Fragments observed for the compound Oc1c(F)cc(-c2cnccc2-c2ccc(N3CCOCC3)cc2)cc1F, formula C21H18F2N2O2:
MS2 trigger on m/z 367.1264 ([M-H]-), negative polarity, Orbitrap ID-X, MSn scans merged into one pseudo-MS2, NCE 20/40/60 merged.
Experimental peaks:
s >30% at m/z 367.1246 [C21H17F2N2O2-].
m 5-30% at m/z 295.0797 296.0755 309.0831 321.0832 [C19H11F2N2O-] 323.0987 [C19H13F2N2O-].
w <5% at m/z 252.0684 268.0570 295.0677.
